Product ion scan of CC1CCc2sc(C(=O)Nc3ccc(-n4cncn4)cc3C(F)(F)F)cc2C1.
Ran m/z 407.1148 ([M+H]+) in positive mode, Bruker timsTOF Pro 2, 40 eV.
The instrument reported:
m/z 179.0534 (I=43)
m/z 210.0479 (I=28)
m/z 229.0701 (I=8) C9H8F3N4+
m/z 230.0539 (I=26)
m/z 255.0491 (I=34) C10H6F3N4O+
m/z 340.0917 (I=9)
m/z 387.1086 (I=13) C19H17F2N4OS+
m/z 407.1158 (I=100) C19H18F3N4OS+
CCS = 207.7
